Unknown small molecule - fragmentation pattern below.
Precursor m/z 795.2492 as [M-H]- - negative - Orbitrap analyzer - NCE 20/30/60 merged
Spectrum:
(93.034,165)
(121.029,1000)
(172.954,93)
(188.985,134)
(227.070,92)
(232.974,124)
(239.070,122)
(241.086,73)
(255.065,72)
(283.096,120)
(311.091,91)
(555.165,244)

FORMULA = C40H44O17
SMILES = c1(C2C(c3ccc(O)cc3)OC(c3ccc(O)cc3)C2c2cc(O)c(C3OC(CO)C(O)C(O)C3O)c(O)c2)cc(O)c(C2OC(CO)C(O)C(O)C2O)c(O)c1
